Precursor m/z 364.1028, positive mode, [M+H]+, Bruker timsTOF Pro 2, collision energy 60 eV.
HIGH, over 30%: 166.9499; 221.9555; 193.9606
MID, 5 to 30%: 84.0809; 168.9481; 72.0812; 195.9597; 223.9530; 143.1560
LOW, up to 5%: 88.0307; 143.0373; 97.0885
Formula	C17H22BrN3O
Smiles	CCN(C)CC1CCN(C(=O)c2cc3c(Br)cccc3[nH]2)C1
